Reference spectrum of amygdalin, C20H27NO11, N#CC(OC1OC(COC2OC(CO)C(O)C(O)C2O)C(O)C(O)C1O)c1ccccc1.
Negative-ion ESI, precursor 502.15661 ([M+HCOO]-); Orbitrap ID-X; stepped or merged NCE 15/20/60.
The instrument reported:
big peaks (30-100%) at m/z 59.01338 323.09705 456.14911.
mid-size peaks (5-30%) at m/z 71.01340 85.02911 89.02403 101.02400 113.02404 119.03477 179.05564.
small peaks (0-5%) at m/z 73.02903 125.02400.
